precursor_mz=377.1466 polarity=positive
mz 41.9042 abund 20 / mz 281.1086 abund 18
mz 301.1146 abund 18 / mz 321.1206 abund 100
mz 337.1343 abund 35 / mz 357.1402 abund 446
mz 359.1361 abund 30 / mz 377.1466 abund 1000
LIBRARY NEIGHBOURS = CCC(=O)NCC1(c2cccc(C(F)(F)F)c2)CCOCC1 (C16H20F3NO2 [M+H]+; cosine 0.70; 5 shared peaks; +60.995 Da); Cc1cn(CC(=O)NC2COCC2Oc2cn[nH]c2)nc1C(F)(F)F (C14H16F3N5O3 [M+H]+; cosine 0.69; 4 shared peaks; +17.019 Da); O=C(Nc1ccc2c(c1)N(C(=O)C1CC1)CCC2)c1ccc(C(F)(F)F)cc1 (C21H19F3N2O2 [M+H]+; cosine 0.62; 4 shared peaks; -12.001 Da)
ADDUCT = [M+H]+
FORMULA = C20H19F3N2O2
GROUPS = amide, benzene ring, trifluoromethyl
SMILES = CCC(=O)N1CCCc2ccc(NC(=O)c3ccccc3C(F)(F)F)cc21
INSTRUMENT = Orbitrap ID-X
COLLISION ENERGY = NCE 20%
